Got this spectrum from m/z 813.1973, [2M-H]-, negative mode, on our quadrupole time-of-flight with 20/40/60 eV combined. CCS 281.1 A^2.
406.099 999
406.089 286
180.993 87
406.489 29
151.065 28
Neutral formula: C19H21NO7S. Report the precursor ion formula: C38H41N2O14S2-. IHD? 10. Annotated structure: CCOc1cc(NC(=O)c2ccccc2S(C)(=O)=O)c(C(=O)O)cc1OCC.
